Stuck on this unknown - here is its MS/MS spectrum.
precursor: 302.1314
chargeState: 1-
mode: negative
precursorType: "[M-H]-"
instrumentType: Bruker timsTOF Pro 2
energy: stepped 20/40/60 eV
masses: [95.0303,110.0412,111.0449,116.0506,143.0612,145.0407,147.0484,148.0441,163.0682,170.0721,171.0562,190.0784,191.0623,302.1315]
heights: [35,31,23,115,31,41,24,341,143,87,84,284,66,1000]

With [M-H]- as the ion type, we get M = 302.1314 + 1.0073 = 303.1387.
Mass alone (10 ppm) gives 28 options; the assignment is C16H18FN3O2, error +1.2 ppm, RDBE 9.
Product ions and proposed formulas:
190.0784 C10H9FN3-, loss of C6H8O2
171.0562 C10H7N2O-, loss of C6H10FNO
170.0721 C10H8N3-, loss of C6H9FO2
163.0682 C9H8FN2-, loss of C7H9NO2
95.0303 C6H4F-, loss of C10H13N3O2
Assigned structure Cc1c(NC(=O)C(O)C2CCC2)cnn1-c1ccccc1F; molecular formula C16H18FN3O2.
Alternative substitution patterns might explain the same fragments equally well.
